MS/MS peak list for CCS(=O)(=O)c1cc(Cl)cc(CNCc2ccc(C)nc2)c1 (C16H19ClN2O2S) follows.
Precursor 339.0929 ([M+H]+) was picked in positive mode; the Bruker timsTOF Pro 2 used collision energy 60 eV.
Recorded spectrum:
MAJOR, above 30% of base peak at m/z 108.0811 [C7H10N+] 107.0734 [C7H9N+] 94.0655 [C6H8N+] 106.0656 [C7H8N+] 93.0579 [C6H7N+].
MODERATE, 5-30% at m/z 121.0765 [C7H9N2+] 79.0547 92.0496 [C6H6N+] 125.0158 [C7H6Cl+] 81.0706 77.0387 [C6H5+].
MINOR, below 5% at m/z 120.0685 [C7H8N2+].
